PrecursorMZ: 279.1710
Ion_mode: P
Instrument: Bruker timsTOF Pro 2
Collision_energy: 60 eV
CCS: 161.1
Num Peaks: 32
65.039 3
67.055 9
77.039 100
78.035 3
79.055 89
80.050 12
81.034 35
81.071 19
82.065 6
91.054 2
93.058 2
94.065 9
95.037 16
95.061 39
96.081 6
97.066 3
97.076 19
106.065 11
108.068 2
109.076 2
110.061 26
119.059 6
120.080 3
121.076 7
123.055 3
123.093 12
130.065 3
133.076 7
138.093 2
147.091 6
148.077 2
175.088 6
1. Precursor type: [M+H]+
2. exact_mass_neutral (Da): 278.1630
3. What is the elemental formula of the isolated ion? C15H23N2O3+
4. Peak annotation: 123.093 C7H11N2+; 97.076 C5H9N2+; 95.061 C5H7N2+; 81.071 C6H9+; 81.034 C5H5O+; 79.055 C6H7+; 77.039 C6H5+; 67.055 C5H7+
5. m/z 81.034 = C5H5O+
6. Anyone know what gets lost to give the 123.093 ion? C8H12O3
7. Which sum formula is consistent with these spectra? C15H22N2O3
8. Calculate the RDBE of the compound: 6
9. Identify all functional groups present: methoxy
10. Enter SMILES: COCCC1(c2noc(C3CC4CCC3O4)n2)CCC1
